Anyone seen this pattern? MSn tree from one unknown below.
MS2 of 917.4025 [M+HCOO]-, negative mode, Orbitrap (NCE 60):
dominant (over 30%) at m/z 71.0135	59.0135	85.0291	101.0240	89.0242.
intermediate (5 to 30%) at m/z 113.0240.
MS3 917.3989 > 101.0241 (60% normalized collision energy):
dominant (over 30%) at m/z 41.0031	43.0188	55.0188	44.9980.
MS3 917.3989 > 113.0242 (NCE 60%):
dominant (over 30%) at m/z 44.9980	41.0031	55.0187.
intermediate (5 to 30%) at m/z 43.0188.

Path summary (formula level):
C43H65O21- -(C39H60O18)-> C4H5O3-
C43H65O21- -(C38H60O18)-> C5H5O3-
1. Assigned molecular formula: C42H64O19
2. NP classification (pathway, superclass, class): Terpenoids / Steroids / Cardenolides
3. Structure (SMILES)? C1=C(C2CCC3(O)C4CCC5CC(OC6OC(C)C(OC7OC(COC8OC(CO)C(O)C(O)C8O)C(O)C(O)C7O)C(OC)C6O)CCC5(C=O)C4CCC23C)COC1=O
4. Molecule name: Thevetin A
